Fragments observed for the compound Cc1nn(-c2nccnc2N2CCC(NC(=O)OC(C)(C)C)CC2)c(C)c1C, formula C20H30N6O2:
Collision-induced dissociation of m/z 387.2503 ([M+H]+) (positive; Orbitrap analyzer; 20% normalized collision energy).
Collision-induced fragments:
270.171 10
287.198 100
313.177 3
331.187 36
387.250 8
